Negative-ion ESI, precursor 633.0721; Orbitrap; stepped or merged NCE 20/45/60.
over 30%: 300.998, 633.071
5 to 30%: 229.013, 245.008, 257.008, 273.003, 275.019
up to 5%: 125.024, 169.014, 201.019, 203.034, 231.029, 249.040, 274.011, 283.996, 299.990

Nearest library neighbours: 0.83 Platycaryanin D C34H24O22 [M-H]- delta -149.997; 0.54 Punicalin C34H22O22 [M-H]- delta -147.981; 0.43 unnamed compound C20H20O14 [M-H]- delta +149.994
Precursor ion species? [M-H]-
Possible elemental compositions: C19H31ClF3N2O10PS2 (-0.7 ppm), C17H32Cl2N4O13S2 (+1.5 ppm), C27H22O18 (-2.0 ppm), C30H23ClF4N2O3S2 (+3.0 ppm); 634 CHNOPSFCl formulas within 5 ppm
Molecular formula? C27H22O18
Assigned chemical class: Hydrolyzable tannins
NP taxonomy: Shikimates and Phenylpropanoids; Phenolic acids (C6-C1)
Compound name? Corilagin
SMILES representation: O=C(OC1OC2COC(=O)c3cc(O)c(O)c(O)c3-c3c(cc(O)c(O)c3O)C(=O)OC(C2O)C1O)c1cc(O)c(O)c(O)c1
